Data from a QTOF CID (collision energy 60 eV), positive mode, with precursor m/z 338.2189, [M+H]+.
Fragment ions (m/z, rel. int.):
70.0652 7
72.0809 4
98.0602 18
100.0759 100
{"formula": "C16H27N5O3", "name": "1-{4-[1-(5-ethyl-1,3,4-oxadiazol-2-yl)ethyl]piperazin-1-yl}-2-(morpholin-4-yl)ethan-1-one", "smiles": "C1CN(C(C)c2nnc(CC)o2)CCN1C(=O)CN1CCOCC1"}
